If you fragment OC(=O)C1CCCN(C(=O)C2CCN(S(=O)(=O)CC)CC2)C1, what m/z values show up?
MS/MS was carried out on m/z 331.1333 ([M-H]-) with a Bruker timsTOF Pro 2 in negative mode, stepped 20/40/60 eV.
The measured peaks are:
78.9736 61
79.9820 177
93.0014 45
108.0130 407
128.0723 173
195.1509 68
287.1446 291
331.1348 999
